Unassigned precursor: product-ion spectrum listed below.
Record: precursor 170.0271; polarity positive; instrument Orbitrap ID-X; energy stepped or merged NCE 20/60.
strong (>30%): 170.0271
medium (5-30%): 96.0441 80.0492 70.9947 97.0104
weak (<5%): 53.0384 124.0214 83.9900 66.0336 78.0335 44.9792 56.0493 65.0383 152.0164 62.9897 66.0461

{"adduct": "[M+H]+", "neutral_mass": "169.0197", "precursor_ion": "C7H8NO2S+", "fragments": "124.0214 C6H6NS+, 83.9900 C3H2NS+", "neutral_losses": "CH2O2 (formic acid (or H2O + CO)) to 124.0214", "formula": "C7H7NO2S", "rdbe": "5", "groups": "carboxylic acid; thiazole", "smiles": "O=C(O)c1nc2c(s1)CCC2"}
